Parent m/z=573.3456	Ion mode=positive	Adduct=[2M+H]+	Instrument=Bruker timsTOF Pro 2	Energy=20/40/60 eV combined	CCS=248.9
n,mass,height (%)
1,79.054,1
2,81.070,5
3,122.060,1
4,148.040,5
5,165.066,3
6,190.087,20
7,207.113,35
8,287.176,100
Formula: C17H22N2O2
Smiles: CCCNC(=O)c1cccc(C(=O)NC2CC=CCC2)c1
